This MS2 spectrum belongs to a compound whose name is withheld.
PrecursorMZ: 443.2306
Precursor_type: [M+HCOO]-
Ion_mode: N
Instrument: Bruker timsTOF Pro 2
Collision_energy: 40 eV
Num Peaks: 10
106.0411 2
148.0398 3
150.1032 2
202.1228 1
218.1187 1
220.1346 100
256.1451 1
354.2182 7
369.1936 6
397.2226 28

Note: [M+HCOO]- assumed; M = 443.2306 - 44.9982 = 398.2324 Da.
Elemental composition C22H30N4O3 (+1.5 ppm, RDBE 10), picked from 60 formulas within 10 ppm.
MS2 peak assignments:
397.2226 C22H29N4O3-, loss of formic acid from the adduct (CH2O2)
369.1936 C20H25N4O3-, loss of C3H6O2
354.2182 C21H28N3O2-, loss of C2H3NO3
220.1346 C13H18NO2-, loss of C10H13N3O3
148.0398 C8H6NO2-, loss of C15H25N3O3
The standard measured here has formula C22H30N4O3 and structure O=C(Nc1cc(C2CCC2)nn1C)N(Cc1cccc(O)c1)C1CCC(O)CC1.
